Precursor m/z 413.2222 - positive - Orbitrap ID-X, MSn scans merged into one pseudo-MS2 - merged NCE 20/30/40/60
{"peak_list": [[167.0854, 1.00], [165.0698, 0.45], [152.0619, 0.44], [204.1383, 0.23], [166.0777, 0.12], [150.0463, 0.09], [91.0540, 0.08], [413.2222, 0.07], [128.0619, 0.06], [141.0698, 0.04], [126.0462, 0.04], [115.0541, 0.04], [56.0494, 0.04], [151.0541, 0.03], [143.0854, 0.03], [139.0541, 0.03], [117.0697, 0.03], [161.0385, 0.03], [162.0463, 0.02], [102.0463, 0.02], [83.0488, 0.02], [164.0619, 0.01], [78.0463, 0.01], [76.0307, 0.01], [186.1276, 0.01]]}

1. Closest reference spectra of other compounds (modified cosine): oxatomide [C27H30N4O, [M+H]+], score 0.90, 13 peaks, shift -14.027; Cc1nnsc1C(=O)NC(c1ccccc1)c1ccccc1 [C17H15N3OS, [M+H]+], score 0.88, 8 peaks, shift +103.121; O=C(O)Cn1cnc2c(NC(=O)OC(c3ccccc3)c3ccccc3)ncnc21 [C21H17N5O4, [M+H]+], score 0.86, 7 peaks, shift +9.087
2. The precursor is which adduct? [M+H-H2O]+
3. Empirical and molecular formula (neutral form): C27H30N2O3
4. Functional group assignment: alcohol; urea; benzene ring
5. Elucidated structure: c1ccccc1C(O)(CNC(=O)NC(c1ccccc1)c1ccccc1)C1CCOCC1
